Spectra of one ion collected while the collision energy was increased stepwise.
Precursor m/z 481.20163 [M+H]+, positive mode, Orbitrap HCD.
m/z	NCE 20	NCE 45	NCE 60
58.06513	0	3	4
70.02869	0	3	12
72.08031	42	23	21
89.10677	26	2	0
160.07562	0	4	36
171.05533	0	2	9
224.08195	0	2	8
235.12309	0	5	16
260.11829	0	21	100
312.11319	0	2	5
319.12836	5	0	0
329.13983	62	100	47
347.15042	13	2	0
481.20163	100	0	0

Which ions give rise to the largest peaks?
329.13983 C20H17N4O+; 89.10677 C4H13N2+; 72.08031 C4H10N+
Neutral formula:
C24H28N6O3S
Title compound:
Sulfatinib
In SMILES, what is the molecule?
Cc1cc2cc(Oc3ccnc(Nc4cccc(CS(=O)(=O)NCCN(C)C)c4)n3)ccc2[nH]1
